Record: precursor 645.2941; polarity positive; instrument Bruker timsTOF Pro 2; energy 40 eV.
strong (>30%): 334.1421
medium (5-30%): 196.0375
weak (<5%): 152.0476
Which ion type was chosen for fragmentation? [2M+Na]+
Which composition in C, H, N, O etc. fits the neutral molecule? C19H21NO3
Give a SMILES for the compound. CC1(C)C2OCCCC2C1OC(=O)c1nccc2ccccc12
